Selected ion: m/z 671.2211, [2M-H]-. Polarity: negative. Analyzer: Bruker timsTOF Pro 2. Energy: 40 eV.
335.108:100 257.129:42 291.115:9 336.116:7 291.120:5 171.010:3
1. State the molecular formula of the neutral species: C16H20N2O4S
2. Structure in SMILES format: CC(=O)Nc1cc(NC(=O)CC2(C(=O)O)CCSC2)ccc1C
